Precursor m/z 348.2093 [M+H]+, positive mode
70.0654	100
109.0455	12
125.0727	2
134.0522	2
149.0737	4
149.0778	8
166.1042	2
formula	C19H26FN3O2
fragments	149.0778 C10H10F+, 109.0455 C7H6F+, 70.0654 C4H8N+
groups	amide, urea, benzene ring, pyrrolidine, aryl fluoride
smiles	N(C(=O)N1CCCC1C(=O)N1CCC(c2ccc(F)cc2)C1)C(C)C
instrument	Bruker timsTOF Pro 2
collision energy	60 eV
ccs	189.1
